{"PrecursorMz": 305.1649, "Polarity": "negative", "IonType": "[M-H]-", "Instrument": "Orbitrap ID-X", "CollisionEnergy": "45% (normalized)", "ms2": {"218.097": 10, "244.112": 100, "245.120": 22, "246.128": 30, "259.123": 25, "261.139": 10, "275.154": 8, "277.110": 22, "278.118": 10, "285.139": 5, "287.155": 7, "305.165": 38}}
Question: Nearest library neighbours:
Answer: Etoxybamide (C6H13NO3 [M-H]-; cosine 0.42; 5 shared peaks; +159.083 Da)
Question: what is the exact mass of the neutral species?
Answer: 306.1732
Question: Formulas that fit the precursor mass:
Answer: C12H26N4O3S (-1.3 ppm), C10H20F2N8O (-2.1 ppm), C12H23F5N2O (-2.9 ppm), C20H22N2O (-3.4 ppm), C12H24ClFN6 (-4.3 ppm); 9 CHNOPSFCl formulas within 5 ppm
Question: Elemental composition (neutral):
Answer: C20H22N2O
Question: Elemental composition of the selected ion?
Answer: C20H21N2O-
Question: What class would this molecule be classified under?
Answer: Carbazoles
Question: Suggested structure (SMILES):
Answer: OCCNC1CCCc2c1[nH]c1ccc(-c3ccccc3)cc21
Question: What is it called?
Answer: CASIN
